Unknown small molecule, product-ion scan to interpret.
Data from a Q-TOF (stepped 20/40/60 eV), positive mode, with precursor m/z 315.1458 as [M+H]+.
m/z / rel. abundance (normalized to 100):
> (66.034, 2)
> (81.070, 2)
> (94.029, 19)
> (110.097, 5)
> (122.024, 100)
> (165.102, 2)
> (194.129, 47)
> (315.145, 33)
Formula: C16H18N4O3
Smiles: Cc1noc(C23CCCC2CN(C(=O)c2ccc(O)nc2)C3)n1
